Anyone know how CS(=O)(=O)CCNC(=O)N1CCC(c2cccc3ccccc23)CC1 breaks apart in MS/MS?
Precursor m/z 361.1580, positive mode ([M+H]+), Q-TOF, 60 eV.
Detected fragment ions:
141.071  100% C11H9+
165.071  52% C13H9+
167.086  34% C13H11+
153.070  31% C12H9+
152.063  17% C12H8+
180.093  12% C14H12+
179.086  10% C14H11+
178.079  9% C14H10+
115.055  6%
127.055  6% C10H7+
195.069  5%
155.085  3%
193.103  3% C15H13+
155.050  3%
222.091  2% C15H12NO+
